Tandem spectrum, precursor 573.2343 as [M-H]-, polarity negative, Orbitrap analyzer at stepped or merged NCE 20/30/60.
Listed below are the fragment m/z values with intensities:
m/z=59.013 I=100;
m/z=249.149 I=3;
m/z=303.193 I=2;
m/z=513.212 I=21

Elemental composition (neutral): C30H38O11. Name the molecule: Isochuanliansu. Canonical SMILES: CC(=O)OC1CC(O)C23COC(O)C1(C)C2CC(O)C1(C)C2C(=O)CC(c4ccoc4)C2(C)C(OC(C)=O)C(=O)C13. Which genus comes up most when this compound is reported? Melia.
